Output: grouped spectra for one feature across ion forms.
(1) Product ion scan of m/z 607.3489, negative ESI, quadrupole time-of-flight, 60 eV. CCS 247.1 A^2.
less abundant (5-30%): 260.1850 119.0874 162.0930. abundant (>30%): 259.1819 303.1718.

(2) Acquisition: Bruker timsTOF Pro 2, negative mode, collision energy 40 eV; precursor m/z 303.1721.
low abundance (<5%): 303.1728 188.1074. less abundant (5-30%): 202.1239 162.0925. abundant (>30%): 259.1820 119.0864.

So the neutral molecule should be 304.1781 from 607.3489 as [2M-H]-; 304.1794 from 303.1721 as [M-H]-.
1. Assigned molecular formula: C17H24N2O3
2. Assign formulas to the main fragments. from the [M-H]- precursor, 259.1820 C16H23N2O-, 202.1239 C13H16NO-, 188.1074 C12H14NO-, 162.0925 C10H12NO-, 119.0864 C9H11-
3. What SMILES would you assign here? O=C(c1ccc(C(C)C)cc1)N1CCCN(CC(=O)O)CC1
